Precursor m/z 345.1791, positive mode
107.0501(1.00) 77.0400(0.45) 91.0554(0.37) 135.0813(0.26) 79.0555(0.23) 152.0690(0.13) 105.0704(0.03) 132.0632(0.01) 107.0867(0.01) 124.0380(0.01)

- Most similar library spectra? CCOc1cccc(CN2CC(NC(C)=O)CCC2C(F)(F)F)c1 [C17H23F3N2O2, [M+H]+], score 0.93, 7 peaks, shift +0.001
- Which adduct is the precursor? [M+H]+
- MolecularFormula: C17H23F3N2O2
- Molecular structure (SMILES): CCOc1cccc(CNC2CCC(C(F)(F)F)N(C(C)=O)C2)c1
- MS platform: Bruker timsTOF Pro 2
- CE: 60 eV
- CCS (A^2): 183.5
